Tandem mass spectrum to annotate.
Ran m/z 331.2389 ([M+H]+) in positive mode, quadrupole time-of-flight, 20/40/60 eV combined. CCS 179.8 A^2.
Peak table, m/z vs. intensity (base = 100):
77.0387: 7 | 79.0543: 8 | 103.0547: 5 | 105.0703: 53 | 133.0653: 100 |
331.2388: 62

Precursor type [M+H]+; M(neutral) = 331.2389 - 1.0073 = 330.2316 Da.
A 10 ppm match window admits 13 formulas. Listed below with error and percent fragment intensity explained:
C13H30N8S +0.6 ppm, 39%
C20H30N2O2 +2.7 ppm, 100%
C25H30 -9.5 ppm, 43%
Fragment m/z 133.0653 (C9H9O+) is derivable from C20H30N2O2 only; C25H30 lacks the atoms for it.
C20H30N2O2 was retained as the molecular formula: +2.7 ppm, RDBE 7, best fragment agreement.
Can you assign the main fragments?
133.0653 C9H9O+, loss of C11H22N2O
105.0703 C8H9+, loss of C12H22N2O2
103.0547 C8H7+, loss of C12H24N2O2
79.0543 C6H7+, loss of C14H24N2O2
77.0387 C6H5+, loss of C14H26N2O2; phenyl
Fragment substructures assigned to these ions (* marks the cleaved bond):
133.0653 *C(=O)c1cccc(C)c1C
105.0703 *c1cccc(C)c1C
103.0547 *c1cccc(C)c1C
With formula C20H30N2O2, the structure that explains the spectrum is Cc1cccc(C(=O)N2CCC(CCN3CCOCC3)CC2)c1C.
